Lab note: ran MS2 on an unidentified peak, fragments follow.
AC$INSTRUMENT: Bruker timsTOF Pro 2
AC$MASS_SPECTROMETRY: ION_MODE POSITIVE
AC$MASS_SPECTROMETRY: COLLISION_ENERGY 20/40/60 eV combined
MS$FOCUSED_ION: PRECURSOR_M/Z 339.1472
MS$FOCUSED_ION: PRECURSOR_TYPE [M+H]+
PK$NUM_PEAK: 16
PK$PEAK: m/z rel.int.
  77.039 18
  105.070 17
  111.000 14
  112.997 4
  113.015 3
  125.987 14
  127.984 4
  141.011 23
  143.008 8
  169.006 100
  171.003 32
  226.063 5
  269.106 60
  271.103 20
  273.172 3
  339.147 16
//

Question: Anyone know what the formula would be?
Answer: C17H23ClN2O3
Question: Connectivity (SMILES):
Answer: COc1cc(C(=O)N2CCCN(C(=O)C(C)C)CC2)ccc1Cl
